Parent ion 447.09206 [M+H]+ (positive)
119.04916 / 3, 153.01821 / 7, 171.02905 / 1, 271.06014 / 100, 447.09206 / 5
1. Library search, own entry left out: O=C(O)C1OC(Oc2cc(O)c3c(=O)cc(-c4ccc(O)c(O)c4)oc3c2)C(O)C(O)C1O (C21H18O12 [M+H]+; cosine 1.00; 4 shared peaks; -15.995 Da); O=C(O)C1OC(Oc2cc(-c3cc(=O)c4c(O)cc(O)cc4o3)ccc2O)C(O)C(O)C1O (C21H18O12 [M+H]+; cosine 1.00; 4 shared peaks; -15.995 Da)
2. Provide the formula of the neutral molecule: C21H18O11
3. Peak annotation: 271.06014 C15H11O5+, 153.01821 C7H5O4+
4. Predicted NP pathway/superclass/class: Shikimates and Phenylpropanoids / Flavonoids / Flavones
5. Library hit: apigenin-7-O-glucuronide
6. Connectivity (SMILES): OC1C(Oc2cc(O)c3c(=O)cc(-c4ccc(O)cc4)oc3c2)OC(C(=O)O)C(O)C1O
7. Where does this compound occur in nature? Tanacetum parthenium, Scutellaria baicalensis and 61 more
8. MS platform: Orbitrap ID-X
9. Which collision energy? NCE 20/30/60 merged
